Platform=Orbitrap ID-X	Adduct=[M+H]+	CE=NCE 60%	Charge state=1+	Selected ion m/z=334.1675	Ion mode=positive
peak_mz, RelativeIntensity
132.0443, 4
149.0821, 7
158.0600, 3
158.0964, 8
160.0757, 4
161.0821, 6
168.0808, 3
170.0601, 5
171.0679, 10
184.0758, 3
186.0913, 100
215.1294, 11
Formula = C19H19N5O
Name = 2-(1-{3-methyl-3H-imidazo[4,5-b]pyridin-2-yl}piperidin-3-yl)-1,3-benzoxazole
Smiles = Cn1c(N2CCCC(c3nc4ccccc4o3)C2)nc2cccnc21
